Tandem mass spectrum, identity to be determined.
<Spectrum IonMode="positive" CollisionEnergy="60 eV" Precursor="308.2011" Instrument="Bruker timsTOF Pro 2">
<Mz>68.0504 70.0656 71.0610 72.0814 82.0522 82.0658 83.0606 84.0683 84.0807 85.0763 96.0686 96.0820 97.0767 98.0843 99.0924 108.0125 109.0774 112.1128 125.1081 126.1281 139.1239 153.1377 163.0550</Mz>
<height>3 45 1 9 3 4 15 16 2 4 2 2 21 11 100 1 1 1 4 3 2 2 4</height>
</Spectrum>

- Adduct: [M+H]+
- Candidate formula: C13H29N3O3S
- Enter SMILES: COCC(CN1CCN(S(=O)(=O)N(C)C)CC1)C(C)C
- Give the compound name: 4-[2-(methoxymethyl)-3-methylbutyl]-N,N-dimethylpiperazine-1-sulfonamide
